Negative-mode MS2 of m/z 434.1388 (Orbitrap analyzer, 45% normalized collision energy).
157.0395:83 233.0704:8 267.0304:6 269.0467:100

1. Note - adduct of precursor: [M-H]-
2. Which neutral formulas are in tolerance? C23H22ClN5O2 (-0.3 ppm), C22H30NO2PS2 (+1.2 ppm), C18H30NO7PS (-4.6 ppm), C18H24F3N3O4S (+4.9 ppm), C25H22FNO5 (-4.9 ppm); 98 CHNOPSFCl formulas within 5 ppm
3. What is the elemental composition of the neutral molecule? C23H22ClN5O2
4. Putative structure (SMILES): Cc1nn(C)c(C)c1CNC(=O)c1[nH]c2ccccc2c1NC(=O)c1ccc(Cl)cc1
